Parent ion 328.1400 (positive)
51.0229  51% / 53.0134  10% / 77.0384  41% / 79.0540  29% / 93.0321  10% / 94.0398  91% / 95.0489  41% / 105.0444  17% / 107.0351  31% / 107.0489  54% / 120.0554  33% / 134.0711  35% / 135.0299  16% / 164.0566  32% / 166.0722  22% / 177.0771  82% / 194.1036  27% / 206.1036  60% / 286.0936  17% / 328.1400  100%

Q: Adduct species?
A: [M+H]+
Q: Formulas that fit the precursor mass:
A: C16H17N5O3 (-1.3 ppm), C15H25Cl2F2N (-1.5 ppm), C13H26FNO3S2 (-3.3 ppm); 22 CHNOPSFCl formulas within 5 ppm
Q: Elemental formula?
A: C16H17N5O3
Q: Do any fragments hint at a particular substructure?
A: 77.0384 = phenyl
Q: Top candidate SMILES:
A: c1cccc(OCC(=O)Nc2nnc(-c3ccnn3C(C)C)o2)c1
Q: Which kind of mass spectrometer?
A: Orbitrap ID-X, MSn scans merged into one pseudo-MS2
Q: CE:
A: NCE 20/30/40/60 merged
